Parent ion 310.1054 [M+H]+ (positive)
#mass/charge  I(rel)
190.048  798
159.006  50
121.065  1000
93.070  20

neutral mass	309.0977
formula	C16H14F3NO2
fragments	190.048 C8H7F3NO+; 159.006 C7H2F3O+; 121.065 C8H9O+
name	2,3,4-trifluoro-N-[1-(3-hydroxyphenyl)ethyl]-N-methylbenzamide
smiles	CC(c1cccc(O)c1)N(C)C(=O)c1ccc(F)c(F)c1F
instrument	Bruker timsTOF Pro 2
collision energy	20 eV
ccs	165.1
